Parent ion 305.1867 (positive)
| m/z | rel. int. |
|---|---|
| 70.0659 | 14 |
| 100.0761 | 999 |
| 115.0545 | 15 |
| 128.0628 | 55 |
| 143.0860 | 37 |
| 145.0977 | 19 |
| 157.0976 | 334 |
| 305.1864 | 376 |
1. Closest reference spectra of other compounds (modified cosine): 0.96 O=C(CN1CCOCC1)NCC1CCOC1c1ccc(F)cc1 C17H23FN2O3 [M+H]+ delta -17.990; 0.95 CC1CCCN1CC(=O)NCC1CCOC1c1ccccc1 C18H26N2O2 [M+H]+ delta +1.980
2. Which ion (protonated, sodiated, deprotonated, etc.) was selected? [M+H]+
3. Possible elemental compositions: C10H24N8OS (+0.1 ppm), C17H24N2O3 (+2.4 ppm), C12H25ClN6O (+5.2 ppm), C11H25N6O2P (+5.8 ppm), C10H21FN8O2 (+7.5 ppm); 15 CHNOPSFCl formulas within 10 ppm
4. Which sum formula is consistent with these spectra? C17H24N2O3
5. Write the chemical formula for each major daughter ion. 157.0976 C7H13N2O2+, 128.0628 C10H8+, 100.0761 C5H10NO+
6. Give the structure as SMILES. O=C(CN1CCOCC1)NCC1CCOC1c1ccccc1
7. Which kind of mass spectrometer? Bruker timsTOF Pro 2
8. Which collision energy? 20/40/60 eV combined
9. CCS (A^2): 171.2
